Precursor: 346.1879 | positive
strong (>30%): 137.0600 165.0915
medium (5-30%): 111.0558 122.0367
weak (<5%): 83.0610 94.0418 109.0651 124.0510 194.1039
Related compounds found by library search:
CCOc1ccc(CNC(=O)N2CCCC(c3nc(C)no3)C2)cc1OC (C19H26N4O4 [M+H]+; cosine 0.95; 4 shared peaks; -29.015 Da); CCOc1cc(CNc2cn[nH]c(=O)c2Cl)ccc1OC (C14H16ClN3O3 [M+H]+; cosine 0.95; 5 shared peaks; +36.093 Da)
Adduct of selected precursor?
[M+H]+
Formula:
C17H23N5O3
MS2 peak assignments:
165.0915 C10H13O2+; 137.0600 C8H9O2+; 122.0367 C5H4N3O+; 111.0558 C5H7N2O+
Equivalents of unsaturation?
9
SMILES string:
CCOc1cc(CNC(=O)N2CCn3nc(C)nc3C2)ccc1OC
Which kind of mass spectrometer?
Bruker timsTOF Pro 2
Collision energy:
40 eV
Collision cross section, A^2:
172.2
